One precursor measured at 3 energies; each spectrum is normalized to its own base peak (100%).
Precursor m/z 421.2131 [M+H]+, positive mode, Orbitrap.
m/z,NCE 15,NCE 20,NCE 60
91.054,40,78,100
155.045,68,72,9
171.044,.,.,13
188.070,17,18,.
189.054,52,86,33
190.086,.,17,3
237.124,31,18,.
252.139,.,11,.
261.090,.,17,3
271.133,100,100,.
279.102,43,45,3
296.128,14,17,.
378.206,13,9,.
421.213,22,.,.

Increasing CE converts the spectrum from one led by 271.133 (C17H19O3+) to one led by 91.054 (C7H7+).
Assign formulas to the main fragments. 378.206 C24H28NO3+, 296.128 C18H18NO3+, 279.102 C18H15O3+, 271.133 C17H19O3+, 261.090 C18H13O2+, 252.139 C17H18NO+, 237.124 C12H17N2O3+, 190.086 C11H12NO2+. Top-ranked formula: C25H28N2O4. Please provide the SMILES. CC1=C(C(=O)OC2CCCC2C)C(c2ccccc2OCc2ccccc2)NC(=O)N1.
